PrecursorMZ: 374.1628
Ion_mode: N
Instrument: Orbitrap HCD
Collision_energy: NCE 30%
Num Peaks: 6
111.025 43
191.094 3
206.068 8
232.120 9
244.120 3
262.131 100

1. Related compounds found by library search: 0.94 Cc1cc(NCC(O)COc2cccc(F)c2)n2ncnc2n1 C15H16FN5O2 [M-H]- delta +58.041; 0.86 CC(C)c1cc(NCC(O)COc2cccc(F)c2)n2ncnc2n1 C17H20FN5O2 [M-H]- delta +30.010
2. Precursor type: [M-H]-
3. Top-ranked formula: C18H22FN5O3
4. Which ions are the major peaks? 262.131 C12H16N5O2-, 232.120 C11H14N5O-, 206.068 C8H8N5O2-, 191.094 C9H11N4O-, 111.025 C6H4FO-
5. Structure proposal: CC(C)(C)n1ncc2c(=O)[nH]c(NCC(O)COc3ccc(F)cc3)nc21
